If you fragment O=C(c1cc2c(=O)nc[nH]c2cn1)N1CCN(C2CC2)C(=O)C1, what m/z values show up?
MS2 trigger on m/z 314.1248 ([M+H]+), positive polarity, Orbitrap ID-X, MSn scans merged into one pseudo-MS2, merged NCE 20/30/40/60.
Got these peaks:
97.076 / 89 "C5H9N2+", 112.099 / 91 "C6H12N2+", 164.045 / 51, 173.046 / 57 "C8H5N4O+", 192.040 / 34, 217.072 / 100 "C10H9N4O2+", 286.130 / 26 "C14H16N5O2+", 314.125 / 21 "C15H16N5O3+"
